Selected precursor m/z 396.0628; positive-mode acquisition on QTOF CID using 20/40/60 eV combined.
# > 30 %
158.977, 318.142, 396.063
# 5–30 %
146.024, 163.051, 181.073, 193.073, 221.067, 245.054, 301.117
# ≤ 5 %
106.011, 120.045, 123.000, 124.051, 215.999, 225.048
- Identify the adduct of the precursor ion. [M+H]+
- Computed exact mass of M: 395.0552
- Which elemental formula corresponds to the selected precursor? C16H16Cl2N5O3+
- Write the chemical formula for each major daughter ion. 221.067 C9H9N4O3+; 215.999 C9H8Cl2NO+; 193.073 C8H9N4O2+; 181.073 C7H9N4O2+; 158.977 C7H5Cl2+
- What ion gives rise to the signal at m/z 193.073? C8H9N4O2+
- What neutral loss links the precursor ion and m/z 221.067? C7H7Cl2N
- What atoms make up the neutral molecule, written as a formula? C16H15Cl2N5O3
- Unsaturation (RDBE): 11
- functional_groups: amide, benzene ring, imidazole, pyrimidine, aryl chloride
- Enter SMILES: Cn1c(=O)n(C)c(=O)c2c1ncn2CC(=O)NCc1ccc(Cl)cc1Cl
